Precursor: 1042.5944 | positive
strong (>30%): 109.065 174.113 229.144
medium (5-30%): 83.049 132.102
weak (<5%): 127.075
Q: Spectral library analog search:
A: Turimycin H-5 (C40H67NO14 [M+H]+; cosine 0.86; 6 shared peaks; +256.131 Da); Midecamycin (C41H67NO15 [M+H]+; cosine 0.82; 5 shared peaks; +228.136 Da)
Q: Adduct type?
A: [M+H]+
Q: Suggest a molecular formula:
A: C53H87NO19
Q: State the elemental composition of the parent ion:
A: C53H88NO19+
Q: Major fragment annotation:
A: 229.144 C12H21O4+; 109.065 C7H9O+; 83.049 C5H7O+
Q: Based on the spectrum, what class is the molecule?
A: Organooxygen compounds / Carbohydrates and carbohydrate conjugates
Q: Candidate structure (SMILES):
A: CCC1OC(=O)CC(OC(C)=O)C(C)C(OC2OC(C)C(OC3CC(C)(O)C(OC(=O)CC(C)C)C(C)O3)C(N(C)C)C2O)C(CC=O)CC(C)C(=O)C=CC(C)=CC1COC1OC(C)C(O)C(OC)C1OC
Q: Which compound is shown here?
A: Tylvalosin
Q: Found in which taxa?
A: Streptomyces thermotolerans
Q: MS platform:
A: Orbitrap ID-X
Q: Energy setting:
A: NCE 20
